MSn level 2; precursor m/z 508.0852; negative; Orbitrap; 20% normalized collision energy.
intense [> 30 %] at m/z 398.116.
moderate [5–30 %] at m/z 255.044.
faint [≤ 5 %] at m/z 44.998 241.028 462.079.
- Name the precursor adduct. [M+HCOO]-
- Neutral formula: C20H21N3O6S2
- Detected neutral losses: CH2O2 (formic acid from the adduct) to 462.079
- Compute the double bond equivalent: 12
- Chemical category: Sulfanilides
- Predicted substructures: lactam, methoxy, sulfonamide, benzene ring, indole
- Putative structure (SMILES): COc1ccc(N2C(=O)CCS2(=O)=O)cc1S(=O)(=O)NCCc1c[nH]c2ccccc12
